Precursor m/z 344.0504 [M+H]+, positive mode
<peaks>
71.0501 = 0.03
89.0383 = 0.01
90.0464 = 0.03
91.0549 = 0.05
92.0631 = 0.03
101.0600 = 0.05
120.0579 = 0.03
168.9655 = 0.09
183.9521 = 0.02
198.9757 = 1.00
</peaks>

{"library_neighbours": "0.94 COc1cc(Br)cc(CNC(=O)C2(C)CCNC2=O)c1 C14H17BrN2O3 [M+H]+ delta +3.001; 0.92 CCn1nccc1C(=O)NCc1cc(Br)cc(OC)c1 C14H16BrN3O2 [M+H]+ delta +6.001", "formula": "C14H18BrNO4", "precursor_ion": "C14H19BrNO4+", "rdbe": "6", "smiles": "COc1cc(Br)cc(CNC(=O)C2(OC)CCOC2)c1", "instrument": "Bruker timsTOF Pro 2", "collision_energy": "40 eV"}
